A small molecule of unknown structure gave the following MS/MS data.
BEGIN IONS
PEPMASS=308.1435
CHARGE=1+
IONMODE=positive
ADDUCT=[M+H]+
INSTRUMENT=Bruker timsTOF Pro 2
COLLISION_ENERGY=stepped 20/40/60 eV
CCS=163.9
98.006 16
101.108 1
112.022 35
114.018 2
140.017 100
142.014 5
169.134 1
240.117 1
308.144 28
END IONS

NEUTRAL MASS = 307.1354
PRECURSOR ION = C15H22N3O2S+
FRAGMENTS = 140.017 C6H6NOS+; 112.022 C5H6NS+; 98.006 C4H4NS+
FORMULA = C15H21N3O2S
RDBE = 7
GROUPS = amide, thiazole
SMILES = O=C(CCc1nccs1)N1CCCN(C(=O)C2CC2)CC1
